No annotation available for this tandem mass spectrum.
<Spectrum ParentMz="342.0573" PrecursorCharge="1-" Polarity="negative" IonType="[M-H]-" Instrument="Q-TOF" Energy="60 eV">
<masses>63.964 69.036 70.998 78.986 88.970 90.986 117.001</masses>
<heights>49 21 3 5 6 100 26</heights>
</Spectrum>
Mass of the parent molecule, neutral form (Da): 343.0645. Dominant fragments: 117.001 C4H5O2S-, 90.986 C2H3O2S-, 63.964 O2S-. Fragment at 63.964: O2S-. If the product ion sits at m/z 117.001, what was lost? C11H12ClNO2. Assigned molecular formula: C15H18ClNO4S. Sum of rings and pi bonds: 7. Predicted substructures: carboxylic acid; tertiary amine; benzene ring; aryl chloride. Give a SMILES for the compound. O=S1(=O)CCC(N(CC=C)Cc2c(Cl)cccc2C(=O)O)C1.
